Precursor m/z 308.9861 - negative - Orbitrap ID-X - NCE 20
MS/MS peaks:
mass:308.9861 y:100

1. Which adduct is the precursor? [M-H]-
2. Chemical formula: C10H12Cl2N2O3S
